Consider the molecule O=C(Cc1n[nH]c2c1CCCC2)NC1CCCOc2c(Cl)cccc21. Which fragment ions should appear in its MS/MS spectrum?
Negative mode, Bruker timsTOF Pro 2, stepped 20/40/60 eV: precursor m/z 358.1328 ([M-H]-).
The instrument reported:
# m/z	Int.
107.0614	7
126.9939	4
135.0927	44
154.0042	4
161.0701	3
178.0995	2
179.0279	2
358.1336	100
